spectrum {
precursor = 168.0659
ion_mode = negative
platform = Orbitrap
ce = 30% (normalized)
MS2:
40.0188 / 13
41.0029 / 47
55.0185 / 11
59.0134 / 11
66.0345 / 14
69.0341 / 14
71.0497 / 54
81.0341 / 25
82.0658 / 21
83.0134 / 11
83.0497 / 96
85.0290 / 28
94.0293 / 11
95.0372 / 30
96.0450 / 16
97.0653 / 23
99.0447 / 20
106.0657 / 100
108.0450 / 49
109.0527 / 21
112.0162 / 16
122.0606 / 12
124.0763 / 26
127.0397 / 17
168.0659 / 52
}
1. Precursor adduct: [M-H]-
2. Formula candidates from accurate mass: C6H13F2NS (-3.0 ppm), C8H11NO3 (-4.2 ppm)
3. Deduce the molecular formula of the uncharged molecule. C8H11NO3
4. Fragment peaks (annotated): 124.0763 C7H10NO-, 109.0527 C6H7NO-, 108.0450 C6H6NO-, 106.0657 C7H8N-, 95.0372 C5H5NO-, 82.0658 C5H8N-, 81.0341 C5H5O-, 41.0029 C2HO-
5. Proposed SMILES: O=C(O)CCc1c(C)noc1C
